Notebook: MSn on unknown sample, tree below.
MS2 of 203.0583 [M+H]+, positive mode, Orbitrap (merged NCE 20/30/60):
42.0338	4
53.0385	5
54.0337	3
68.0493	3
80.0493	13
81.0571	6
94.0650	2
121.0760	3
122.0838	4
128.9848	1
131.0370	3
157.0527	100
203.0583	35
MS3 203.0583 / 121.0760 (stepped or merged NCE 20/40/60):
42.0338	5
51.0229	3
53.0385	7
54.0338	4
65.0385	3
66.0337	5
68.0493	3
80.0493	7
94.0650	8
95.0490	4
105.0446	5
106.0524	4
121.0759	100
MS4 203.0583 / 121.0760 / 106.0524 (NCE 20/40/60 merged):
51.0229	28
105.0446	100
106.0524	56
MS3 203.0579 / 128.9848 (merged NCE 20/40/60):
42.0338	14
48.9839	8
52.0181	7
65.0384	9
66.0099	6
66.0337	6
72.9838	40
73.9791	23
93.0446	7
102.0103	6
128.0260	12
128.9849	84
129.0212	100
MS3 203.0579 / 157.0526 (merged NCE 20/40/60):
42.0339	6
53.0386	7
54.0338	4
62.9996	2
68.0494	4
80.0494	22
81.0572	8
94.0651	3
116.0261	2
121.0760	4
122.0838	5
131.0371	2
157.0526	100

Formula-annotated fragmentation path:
C8H12ClN2O2+, minus CH3ClO2 gives C7H9N2+, minus CH3 gives C6H6N2+
C8H12ClN2O2+, minus CH2O2 gives C7H10ClN2+
formula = C8H11ClN2O2
smiles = OC(=O)C(C)n1nc(C)c(Cl)c1C
